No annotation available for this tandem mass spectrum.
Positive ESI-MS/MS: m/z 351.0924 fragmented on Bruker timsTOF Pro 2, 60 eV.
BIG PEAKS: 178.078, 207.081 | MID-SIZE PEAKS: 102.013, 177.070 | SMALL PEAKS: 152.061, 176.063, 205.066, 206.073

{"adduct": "[M+H]+", "formula": "C18H14N4O2S", "smiles": "O=C(Nc1nncs1)NC(c1ccccc1)c1cc2ccccc2o1"}
